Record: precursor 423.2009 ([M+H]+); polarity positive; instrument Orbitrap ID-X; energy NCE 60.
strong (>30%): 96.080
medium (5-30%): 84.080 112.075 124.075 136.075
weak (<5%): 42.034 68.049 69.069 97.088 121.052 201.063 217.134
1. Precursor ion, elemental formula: C21H26F3N4O2+
2. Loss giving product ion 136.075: C13H16F3N3O
3. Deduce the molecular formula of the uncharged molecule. C21H25F3N4O2
4. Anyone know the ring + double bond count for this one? 10
5. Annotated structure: COc1ccccc1NC(=O)CN1CCCC(N(C)c2ncccc2C(F)(F)F)C1
